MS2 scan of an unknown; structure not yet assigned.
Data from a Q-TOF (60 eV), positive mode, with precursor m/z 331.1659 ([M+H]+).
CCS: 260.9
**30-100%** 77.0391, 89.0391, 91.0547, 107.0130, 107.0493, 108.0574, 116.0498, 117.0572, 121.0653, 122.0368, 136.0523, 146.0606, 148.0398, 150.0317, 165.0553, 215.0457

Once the [M+H]+ adduct is accounted for, M = 331.1659 - 1.0073 = 330.1586 Da.
Exam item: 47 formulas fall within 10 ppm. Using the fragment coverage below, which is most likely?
C11H22N8O2S -0.1 ppm, 100%
C18H22N2O4 +2.0 ppm, 100%
C12H23N6O3P +5.1 ppm, 96%
Result: C18H22N2O4 (+2.0 ppm, RDBE 9). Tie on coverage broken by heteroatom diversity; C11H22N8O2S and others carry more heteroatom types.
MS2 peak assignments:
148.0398 C8H6NO2+, loss of C10H17NO2
146.0606 C9H8NO+, loss of C9H15NO3
136.0523 C8H8O2+, loss of C10H15N2O2
122.0368 C7H6O2+, loss of C11H17N2O2
121.0653 C8H9O+, loss of C10H14N2O3
108.0574 C7H8O+, loss of C11H15N2O3
91.0547 C7H7+, loss of C11H16N2O4
89.0391 C7H5+, loss of C11H18N2O4
77.0391 C6H5+, loss of C12H18N2O4; phenyl
Substructures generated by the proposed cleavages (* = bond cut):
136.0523 *c1cc(OC)ccc1OC
Taken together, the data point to N-(1-cyclopropylethyl)-5-(2,5-dimethoxyphenyl)-N-methyl-1,2-oxazole-3-carboxamide (C18H22N2O4; c1c(OC)ccc(OC)c1-c1cc(C(=O)N(C)C(C)C2CC2)no1).
